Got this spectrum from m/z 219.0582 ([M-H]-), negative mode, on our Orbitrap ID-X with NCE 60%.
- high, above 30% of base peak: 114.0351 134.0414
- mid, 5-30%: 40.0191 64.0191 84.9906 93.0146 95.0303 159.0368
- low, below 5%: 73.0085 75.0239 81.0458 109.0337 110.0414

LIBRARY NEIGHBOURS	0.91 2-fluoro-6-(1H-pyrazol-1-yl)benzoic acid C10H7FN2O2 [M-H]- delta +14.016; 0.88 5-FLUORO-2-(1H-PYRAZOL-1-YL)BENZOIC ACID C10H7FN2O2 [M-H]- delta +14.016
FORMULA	C11H9FN2O2
SMILES	Cc1nn(-c2cccc(F)c2)cc1C(=O)O
